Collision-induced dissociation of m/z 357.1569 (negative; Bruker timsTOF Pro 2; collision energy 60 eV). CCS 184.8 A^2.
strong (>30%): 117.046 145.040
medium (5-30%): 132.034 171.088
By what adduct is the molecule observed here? [M-H]-
Which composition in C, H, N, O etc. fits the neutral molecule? C18H22N4O4
Precursor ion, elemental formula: C18H21N4O4-
Annotated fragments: 145.040 C8H5N2O-, 132.034 C7H4N2O-, 117.046 C7H5N2-
Determine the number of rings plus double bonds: 10
Structure, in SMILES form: CNC(=O)C12CCOCC1CN(C(=O)Cn1c(=O)[nH]c3ccccc31)C2
